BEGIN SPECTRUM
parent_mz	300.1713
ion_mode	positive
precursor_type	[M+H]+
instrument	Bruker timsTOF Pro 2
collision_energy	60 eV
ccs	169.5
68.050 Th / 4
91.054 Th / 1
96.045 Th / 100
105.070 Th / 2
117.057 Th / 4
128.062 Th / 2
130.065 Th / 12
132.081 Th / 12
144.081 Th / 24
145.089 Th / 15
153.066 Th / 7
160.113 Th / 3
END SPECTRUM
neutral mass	299.1634
formula	C17H21N3O2
smiles	Cn1cc(CN2c3ccccc3CC2(C)C)c(=O)n(C)c1=O
